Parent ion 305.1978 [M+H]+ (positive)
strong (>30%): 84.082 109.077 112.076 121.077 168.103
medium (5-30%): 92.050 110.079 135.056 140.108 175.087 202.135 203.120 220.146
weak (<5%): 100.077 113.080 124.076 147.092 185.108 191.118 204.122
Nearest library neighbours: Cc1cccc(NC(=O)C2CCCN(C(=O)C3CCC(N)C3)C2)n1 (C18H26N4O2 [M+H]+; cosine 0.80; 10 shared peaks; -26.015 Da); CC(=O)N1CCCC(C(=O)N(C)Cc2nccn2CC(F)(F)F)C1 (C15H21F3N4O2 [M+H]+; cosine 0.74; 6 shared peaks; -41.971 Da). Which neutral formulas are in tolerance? C9H24N10S (-0.3 ppm), C16H24N4O2 (+2.0 ppm), C14H29N2O3P (-3.5 ppm), C16H32OS2 (+3.5 ppm), C11H22F2N8 (-9.9 ppm); 12 CHNOPSFCl formulas within 10 ppm. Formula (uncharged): C16H24N4O2. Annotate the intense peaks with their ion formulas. 203.120 C12H15N2O+, 202.135 C12H16N3+, 168.103 C9H14NO2+, 121.077 C7H9N2+, 112.076 C6H10NO+, 109.077 C6H9N2+, 92.050 C6H6N+, 84.082 C5H10N+. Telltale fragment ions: 84.082 = tetrahydropyridinium (piperidine type). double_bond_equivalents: 7. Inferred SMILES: C1C(C(=O)Nc2cccc(C)n2)CCCN1C(=O)C(C)CN. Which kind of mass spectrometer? Bruker timsTOF Pro 2. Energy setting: 40 eV. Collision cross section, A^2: 170.8.
